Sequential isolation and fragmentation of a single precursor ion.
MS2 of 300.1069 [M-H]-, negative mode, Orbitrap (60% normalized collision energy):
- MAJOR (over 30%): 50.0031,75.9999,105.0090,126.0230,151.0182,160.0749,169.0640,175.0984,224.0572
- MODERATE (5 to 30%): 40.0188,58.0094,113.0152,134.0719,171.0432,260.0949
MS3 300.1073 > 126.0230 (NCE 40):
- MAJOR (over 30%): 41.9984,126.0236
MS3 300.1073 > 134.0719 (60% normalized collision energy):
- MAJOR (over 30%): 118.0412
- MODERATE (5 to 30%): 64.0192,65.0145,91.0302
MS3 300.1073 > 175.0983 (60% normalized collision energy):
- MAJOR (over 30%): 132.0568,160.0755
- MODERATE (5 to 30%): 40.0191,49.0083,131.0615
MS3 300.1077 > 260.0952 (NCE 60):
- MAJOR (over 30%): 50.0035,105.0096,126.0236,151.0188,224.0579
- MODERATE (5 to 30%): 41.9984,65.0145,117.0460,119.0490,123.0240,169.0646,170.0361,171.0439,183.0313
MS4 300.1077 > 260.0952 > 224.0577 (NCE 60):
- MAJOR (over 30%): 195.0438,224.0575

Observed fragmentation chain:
C12H13F3N5O- -(C3H2F3NO)-> C9H11N4-
C12H13F3N5O- -(F2H2)-> C12H11FN5O- -(CH5F)-> C11H6N5O-
Formula	C12H14F3N5O
Smiles	Cc1nn(C)c(C)c1-c1cc(C(=O)NCC(F)(F)F)[nH]n1
